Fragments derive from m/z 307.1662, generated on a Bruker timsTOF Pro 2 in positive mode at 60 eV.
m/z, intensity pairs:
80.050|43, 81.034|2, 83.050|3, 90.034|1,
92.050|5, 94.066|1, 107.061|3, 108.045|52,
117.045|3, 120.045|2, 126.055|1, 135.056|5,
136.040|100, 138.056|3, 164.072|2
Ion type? [M+H]+. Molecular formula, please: C16H22N2O4. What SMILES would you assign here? CCOc1nc(C)ccc1C(=O)N1CCOCC12CCOC2. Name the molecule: 6-(2-ethoxy-6-methylpyridine-3-carbonyl)-2,9-dioxa-6-azaspiro[4.5]decane.
